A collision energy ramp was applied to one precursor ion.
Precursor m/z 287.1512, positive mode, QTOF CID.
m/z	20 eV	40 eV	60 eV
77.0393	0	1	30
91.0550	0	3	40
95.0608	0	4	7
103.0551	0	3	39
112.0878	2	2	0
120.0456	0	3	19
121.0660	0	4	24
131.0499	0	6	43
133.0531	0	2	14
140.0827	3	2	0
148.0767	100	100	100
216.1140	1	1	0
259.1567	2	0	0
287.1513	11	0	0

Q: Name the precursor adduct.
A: [M+H]+
Q: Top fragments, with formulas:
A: 148.0767 C9H10NO+, 133.0531 C6H5N4+, 131.0499 C9H7O+, 121.0660 C8H9O+, 120.0456 C7H6NO+, 103.0551 C8H7+, 91.0550 C7H7+, 77.0393 C6H5+
Q: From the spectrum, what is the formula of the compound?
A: C15H18N4O2
Q: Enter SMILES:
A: Cc1c(NC(=O)C2NCCOc3ccccc32)cnn1C
